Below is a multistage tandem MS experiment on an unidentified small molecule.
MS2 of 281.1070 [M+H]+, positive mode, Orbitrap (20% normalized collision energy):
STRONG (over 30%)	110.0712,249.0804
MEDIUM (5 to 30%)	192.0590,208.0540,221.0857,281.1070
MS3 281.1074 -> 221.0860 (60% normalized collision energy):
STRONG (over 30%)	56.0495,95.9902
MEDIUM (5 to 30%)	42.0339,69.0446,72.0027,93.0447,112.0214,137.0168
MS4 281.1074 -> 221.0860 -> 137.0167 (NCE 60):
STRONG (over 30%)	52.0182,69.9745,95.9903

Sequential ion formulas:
C12H17N4O2S+ -(C2H4O2)-> C10H13N4S+ -(C4H8N2)-> C6H5N2S+
Determine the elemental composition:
C12H16N4O2S
Which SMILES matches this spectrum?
COCc1nc(C)c(C(=O)N(C)c2cnn(C)c2)s1
